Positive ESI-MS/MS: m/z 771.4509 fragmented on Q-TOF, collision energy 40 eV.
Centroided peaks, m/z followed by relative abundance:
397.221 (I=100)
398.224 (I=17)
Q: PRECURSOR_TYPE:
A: [2M+Na]+
Q: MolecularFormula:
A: C20H30N4O3
